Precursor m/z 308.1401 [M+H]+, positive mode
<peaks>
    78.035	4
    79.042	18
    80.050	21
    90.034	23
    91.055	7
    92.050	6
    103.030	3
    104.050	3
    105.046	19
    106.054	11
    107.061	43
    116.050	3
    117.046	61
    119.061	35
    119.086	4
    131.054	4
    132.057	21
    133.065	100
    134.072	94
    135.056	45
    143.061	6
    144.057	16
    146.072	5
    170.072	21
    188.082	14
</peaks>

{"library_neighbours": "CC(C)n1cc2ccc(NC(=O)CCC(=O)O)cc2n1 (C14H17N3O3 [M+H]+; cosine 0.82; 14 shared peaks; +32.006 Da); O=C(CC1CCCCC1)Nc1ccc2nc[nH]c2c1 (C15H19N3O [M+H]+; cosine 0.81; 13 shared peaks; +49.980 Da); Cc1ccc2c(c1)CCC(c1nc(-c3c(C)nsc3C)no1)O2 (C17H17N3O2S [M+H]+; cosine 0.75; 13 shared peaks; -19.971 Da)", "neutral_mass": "307.1321", "candidate_formulas": "C18H17N3O2 (+2.4 ppm), C13H18ClN7 (+5.2 ppm), C14H23ClFNO3 (-7.2 ppm), C9H20F3N3O5 (-8.7 ppm); 30 CHNOPSFCl formulas within 10 ppm", "formula": "C18H17N3O2", "fragments": "134.072 C7H8N3+; 133.065 C9H9O+; 90.034 C6H4N+", "smiles": "Cc1ccc2c(c1)CCC(c1nc(-c3cccnc3C)no1)O2", "instrument": "Bruker timsTOF Pro 2", "collision_energy": "60 eV", "ccs": "180.4"}
